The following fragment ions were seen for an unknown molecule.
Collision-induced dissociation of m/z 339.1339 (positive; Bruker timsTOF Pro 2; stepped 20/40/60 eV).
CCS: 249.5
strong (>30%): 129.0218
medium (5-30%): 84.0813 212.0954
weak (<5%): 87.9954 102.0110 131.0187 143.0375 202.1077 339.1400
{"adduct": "[M+H]+", "formula": "C14H19ClN6O2", "smiles": "COC(=O)c1cn(C2CCCN(Cc3c(Cl)cnn3C)C2)nn1"}
